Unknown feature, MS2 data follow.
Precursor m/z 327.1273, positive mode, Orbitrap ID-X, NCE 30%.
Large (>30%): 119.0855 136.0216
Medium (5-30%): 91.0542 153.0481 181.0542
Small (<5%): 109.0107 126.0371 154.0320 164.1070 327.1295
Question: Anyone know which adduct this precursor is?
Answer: [M+H]+
Question: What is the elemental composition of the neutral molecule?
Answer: C17H18N4OS
Question: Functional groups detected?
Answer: amide, benzene ring, thiophene
Question: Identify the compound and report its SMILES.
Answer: c1(C(CC)C(=O)NCc2cn(-c3cccs3)nn2)ccccc1
